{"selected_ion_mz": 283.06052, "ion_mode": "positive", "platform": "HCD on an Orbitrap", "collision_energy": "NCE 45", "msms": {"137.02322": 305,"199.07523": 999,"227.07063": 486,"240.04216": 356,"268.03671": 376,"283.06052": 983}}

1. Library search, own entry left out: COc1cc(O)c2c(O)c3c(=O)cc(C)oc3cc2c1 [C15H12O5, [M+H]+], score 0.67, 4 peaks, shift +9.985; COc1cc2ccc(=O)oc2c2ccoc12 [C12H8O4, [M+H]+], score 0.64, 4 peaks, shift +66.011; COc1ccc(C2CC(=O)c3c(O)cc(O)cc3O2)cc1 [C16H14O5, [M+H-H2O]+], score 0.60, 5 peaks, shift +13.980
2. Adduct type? [M+H-2H2O]+
3. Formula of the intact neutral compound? C16H14O7
4. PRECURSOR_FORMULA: C16H11O5+
5. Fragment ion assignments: 268.03671 C15H8O5+; 240.04216 C14H8O4+; 227.07063 C14H11O3+; 199.07523 C13H11O2+; 137.02322 C7H5O3+
6. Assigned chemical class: Benzene and substituted derivatives / Benzophenones
7. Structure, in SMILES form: COC(=O)c1cc(O)cc(O)c1C(=O)c1c(O)cc(C)cc1O
8. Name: methyl 2-(2,6-dihydroxy-4-methylbenzoyl)-3,5-dihydroxybenzoate
